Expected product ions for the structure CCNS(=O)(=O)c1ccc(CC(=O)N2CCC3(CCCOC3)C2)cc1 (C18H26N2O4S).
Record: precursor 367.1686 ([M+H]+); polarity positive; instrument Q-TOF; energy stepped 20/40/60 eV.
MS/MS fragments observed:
m/z (Th)|RA
79.055|0.021
91.055|0.047
96.082|0.068
106.066|0.054
119.073|0.021
124.113|0.075
134.097|0.277
142.123|0.112
168.102|0.032
258.150|0.472
322.112|0.123
367.170|1.000
